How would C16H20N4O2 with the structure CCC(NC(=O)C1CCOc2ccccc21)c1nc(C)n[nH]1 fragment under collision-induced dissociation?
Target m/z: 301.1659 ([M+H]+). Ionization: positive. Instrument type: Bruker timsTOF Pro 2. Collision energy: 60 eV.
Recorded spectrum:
<productMz>77.039 79.054 83.061 84.055 91.054 96.056 103.054 105.070 115.055 124.087 133.065</productMz>
<int>0.258 0.256 0.023 0.029 0.027 0.163 0.236 1.000 0.026 0.374 0.179</int>
<ion>"C6H5+" "C6H7+" "" "C3H6N3+" "C7H7+" "C4H6N3+" "C8H7+" "C8H9+" "C9H7+" "C6H10N3+" "C9H9O+"</ion>
